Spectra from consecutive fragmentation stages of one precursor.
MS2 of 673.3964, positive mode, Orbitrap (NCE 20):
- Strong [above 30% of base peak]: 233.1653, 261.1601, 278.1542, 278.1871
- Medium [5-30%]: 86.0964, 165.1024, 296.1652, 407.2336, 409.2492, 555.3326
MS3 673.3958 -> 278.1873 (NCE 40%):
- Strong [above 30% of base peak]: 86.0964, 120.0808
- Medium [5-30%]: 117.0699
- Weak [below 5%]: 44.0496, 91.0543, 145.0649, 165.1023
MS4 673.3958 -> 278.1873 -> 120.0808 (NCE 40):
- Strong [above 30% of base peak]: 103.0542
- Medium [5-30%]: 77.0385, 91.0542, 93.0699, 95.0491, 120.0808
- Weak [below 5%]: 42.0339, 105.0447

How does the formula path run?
C39H53N4O6+ -(C24H29NO4)-> C15H24N3O2+ -(C7H14N2O2)-> C8H10N+
- Adduct: [M+H]+
- what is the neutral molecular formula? C39H52N4O6
- To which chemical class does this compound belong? Organic acids and derivatives > Peptidomimetics > Hybrid peptides
- Annotation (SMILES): CC(C)(C)OC(=O)NC(Cc1ccccc1)C(O)CC(Cc1ccccc1)C(=O)NC(CC(C)C)C(=O)NC(Cc1ccccc1)C(N)=O
